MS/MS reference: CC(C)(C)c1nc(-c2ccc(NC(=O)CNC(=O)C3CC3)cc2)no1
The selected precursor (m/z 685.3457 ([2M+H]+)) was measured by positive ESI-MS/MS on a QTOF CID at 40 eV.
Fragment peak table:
big peaks [over 30%]: m/z 126.0557	218.1294
mid-size peaks [5 to 30%]: m/z 98.0601	134.0716	343.1779
CCS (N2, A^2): 272.1
